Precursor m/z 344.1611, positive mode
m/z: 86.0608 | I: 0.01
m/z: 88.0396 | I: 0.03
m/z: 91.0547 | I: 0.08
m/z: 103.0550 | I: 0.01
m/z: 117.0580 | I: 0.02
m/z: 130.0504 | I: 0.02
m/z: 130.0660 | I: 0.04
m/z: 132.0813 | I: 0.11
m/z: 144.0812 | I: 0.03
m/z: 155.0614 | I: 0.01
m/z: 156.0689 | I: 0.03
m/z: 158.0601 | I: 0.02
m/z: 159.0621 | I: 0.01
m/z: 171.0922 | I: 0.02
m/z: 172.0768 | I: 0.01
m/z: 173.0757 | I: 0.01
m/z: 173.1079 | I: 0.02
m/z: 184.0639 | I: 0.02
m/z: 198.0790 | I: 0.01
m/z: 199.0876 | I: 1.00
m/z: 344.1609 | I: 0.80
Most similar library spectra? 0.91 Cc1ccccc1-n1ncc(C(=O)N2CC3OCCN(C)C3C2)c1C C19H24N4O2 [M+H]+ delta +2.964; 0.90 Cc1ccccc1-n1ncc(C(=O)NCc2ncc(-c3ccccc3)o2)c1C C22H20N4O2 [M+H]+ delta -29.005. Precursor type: [M+H]+. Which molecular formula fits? C18H21N3O4. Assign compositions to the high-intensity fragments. 199.0876 C12H11N2O+; 156.0689 C10H8N2+; 91.0547 C7H7+; 88.0396 C3H6NO2+. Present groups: carboxylic acid, amide, benzene ring, morpholine, pyrazole. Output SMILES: Cc1ccccc1-n1ncc(C(=O)N2CCOC(CC(=O)O)C2)c1C. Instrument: Bruker timsTOF Pro 2. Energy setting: stepped 20/40/60 eV. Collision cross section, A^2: 181.6.
